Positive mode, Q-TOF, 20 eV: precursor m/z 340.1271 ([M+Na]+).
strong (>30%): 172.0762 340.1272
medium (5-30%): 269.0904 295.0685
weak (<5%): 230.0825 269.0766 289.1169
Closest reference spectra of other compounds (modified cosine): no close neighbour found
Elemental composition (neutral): C16H19N3O4
Key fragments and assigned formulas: 295.0685 C14H12N2NaO4+; 269.0904 C13H14N2NaO3+; 172.0762 C11H10NO+
Identify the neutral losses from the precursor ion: C2H7N (dimethylamine or ethylamine) to 295.0685
Degrees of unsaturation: 9
Functional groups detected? ester; amide; imide; aniline nitrogen; urea; benzene ring
So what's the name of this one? 2-[(ethylcarbamoyl)amino]-2-oxoethyl 4-(2,5-dihydro-1H-pyrrol-1-yl)benzoate
Suggested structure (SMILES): C1C=CCN1c1ccc(C(=O)OCC(=O)NC(=O)NCC)cc1
